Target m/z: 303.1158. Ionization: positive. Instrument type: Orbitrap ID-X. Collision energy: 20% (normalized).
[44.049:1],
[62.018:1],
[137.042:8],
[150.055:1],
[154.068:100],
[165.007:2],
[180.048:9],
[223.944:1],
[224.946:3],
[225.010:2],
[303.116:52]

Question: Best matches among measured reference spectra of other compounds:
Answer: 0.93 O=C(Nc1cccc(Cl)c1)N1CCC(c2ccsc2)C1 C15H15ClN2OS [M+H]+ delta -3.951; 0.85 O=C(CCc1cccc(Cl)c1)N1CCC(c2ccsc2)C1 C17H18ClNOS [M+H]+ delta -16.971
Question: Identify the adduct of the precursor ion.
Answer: [M+H]+
Question: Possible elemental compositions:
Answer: C14H20FO4P (+0.7 ppm), C8H22N4O4S2 (+0.9 ppm), C16H18N2O2S (-1.2 ppm), C16H15F5 (-2.9 ppm), C11H21F2O5P (-3.1 ppm); 24 CHNOPSFCl formulas within 5 ppm
Question: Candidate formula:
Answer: C16H18N2O2S
Question: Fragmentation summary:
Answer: 180.048 C9H10NOS+; 154.068 C8H12NS+; 137.042 C8H9S+
Question: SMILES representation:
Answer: C1CN(C(=O)Nc2cccc(OC)c2)CC1c1cccs1
